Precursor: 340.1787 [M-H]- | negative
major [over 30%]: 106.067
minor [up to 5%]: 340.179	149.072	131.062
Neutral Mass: 341.1852
Candidate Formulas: C18H23N5O2 (+2.3 ppm), C11H28FN7S2 (+8.2 ppm), C16H33Cl2NO2 (-8.4 ppm); 32 CHNOPSFCl formulas within 10 ppm
Formula: C18H23N5O2
Fragments: 149.072 C8H9N2O-, 106.067 C7H8N-
Smiles: CN1C(=O)CCC(NC(=O)c2cc[nH]c2C2CC2)C1c1nccn1C
Instrument: Bruker timsTOF Pro 2
Collision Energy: 40 eV
Ccs: 185.2
